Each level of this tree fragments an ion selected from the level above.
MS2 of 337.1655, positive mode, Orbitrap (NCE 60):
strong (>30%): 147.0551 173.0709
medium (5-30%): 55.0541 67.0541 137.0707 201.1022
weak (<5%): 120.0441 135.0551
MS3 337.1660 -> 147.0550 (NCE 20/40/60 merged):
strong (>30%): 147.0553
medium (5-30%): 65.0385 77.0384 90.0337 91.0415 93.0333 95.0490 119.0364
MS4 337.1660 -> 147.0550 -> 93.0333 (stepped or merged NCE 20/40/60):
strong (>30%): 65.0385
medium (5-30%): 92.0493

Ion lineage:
C19H21N4O2+ -(C11H14N2O)-> C8H7N2O+ -(C2H2N2)-> C6H5O+
{"adduct": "[M+H]+", "formula": "C19H20N4O2", "smiles": "c1ccc2oc(N3CCC(COc4ccc(C5CC5)nn4)C3)nc2c1"}
